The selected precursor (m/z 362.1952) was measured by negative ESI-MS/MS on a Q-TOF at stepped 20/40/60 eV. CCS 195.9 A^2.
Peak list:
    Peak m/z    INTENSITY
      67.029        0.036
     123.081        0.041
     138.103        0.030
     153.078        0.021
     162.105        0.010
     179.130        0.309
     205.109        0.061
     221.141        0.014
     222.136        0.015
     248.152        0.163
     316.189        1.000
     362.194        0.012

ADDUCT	[M+HCOO]-
FORMULA	C15H23N7O
NAME	3-[2-(propan-2-yl)-5H,6H,7H,8H-[1,2,4]triazolo[1,5-a]pyridin-6-yl]-1-[2-(1H-pyrazol-1-yl)ethyl]urea
SMILES	CC(C)c1nc2n(n1)CC(NC(=O)NCCn1cccn1)CC2
